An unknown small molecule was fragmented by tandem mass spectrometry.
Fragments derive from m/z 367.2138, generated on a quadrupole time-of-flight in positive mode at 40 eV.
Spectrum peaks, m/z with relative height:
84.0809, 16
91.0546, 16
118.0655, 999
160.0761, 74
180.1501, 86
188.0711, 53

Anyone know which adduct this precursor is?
[M+H]+
Give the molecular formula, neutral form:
C21H26N4O2
Which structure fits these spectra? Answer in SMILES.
CCn1cc(C2CCN(C(=O)C3Cc4ccccc4N3C(C)=O)CC2)cn1
